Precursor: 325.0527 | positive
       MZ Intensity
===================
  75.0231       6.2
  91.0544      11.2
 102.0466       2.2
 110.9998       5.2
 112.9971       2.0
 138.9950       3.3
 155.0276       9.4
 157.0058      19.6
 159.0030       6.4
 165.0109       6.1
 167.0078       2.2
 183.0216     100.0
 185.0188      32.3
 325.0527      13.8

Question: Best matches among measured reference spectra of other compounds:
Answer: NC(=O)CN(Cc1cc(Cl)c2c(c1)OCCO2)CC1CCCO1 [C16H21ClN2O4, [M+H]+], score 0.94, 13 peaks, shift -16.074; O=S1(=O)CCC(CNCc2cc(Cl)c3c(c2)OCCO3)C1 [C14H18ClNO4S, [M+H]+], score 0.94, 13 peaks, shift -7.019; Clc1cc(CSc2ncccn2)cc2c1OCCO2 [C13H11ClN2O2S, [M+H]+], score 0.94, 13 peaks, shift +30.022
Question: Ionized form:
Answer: [M+H]+
Question: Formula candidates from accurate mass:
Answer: C12H11F3O7 (-0.8 ppm), C13H13ClN4O2S (+2.0 ppm), C9H6F2N10S (-3.5 ppm), C12H17ClO6S (+6.1 ppm); 104 CHNOPSFCl formulas within 10 ppm
Question: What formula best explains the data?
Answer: C13H13ClN4O2S
Question: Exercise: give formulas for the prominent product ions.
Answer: 165.0109 C9H6ClO+, 157.0058 C7H6ClO2+, 110.9998 C6H4Cl+, 91.0544 C7H7+, 75.0231 C6H3+
Question: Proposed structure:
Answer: Nc1cc(N)nc(SCc2cc(Cl)c3c(c2)OCCO3)n1
Question: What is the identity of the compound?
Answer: 2-{[(8-chloro-2,3-dihydro-1,4-benzodioxin-6-yl)methyl]sulfanyl}pyrimidine-4,6-diamine
Question: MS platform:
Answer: Bruker timsTOF Pro 2
Question: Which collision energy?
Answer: stepped 20/40/60 eV
Question: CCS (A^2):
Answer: 170.3
